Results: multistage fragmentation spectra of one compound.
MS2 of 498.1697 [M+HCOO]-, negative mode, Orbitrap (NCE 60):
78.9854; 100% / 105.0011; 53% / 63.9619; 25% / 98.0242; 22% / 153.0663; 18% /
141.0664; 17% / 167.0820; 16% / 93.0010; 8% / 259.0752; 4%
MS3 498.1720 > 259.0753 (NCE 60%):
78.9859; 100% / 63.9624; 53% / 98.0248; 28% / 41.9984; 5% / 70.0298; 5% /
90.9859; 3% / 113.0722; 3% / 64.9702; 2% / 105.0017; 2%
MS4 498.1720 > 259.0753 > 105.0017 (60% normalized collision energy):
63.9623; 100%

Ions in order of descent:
C25H28N3O6S- -(C15H13NO2)-> C10H15N2O4S- -(C7H10N2O2)-> C3H5O2S-
FORMULA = C24H27N3O4S
SMILES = O=C(NCCN1CCS(=O)(=O)CC1)C1CC(=O)N(c2ccc3c(c2)Cc2ccccc2-3)C1
